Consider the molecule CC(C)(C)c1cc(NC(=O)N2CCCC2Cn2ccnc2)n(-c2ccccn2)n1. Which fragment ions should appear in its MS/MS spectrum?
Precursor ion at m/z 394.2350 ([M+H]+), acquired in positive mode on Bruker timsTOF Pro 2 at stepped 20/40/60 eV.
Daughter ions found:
strong (>30%): 326.199 [C18H24N5O+]
medium (5-30%): 84.082 [C5H10N+] 152.119 [C8H14N3+] 187.063 [C9H7N4O+] 243.125 [C13H15N4O+] 270.136 [C14H16N5O+] 394.236 [C21H28N7O+]
weak (<5%): 310.167 [C17H20N5O+]
CCS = 205.5
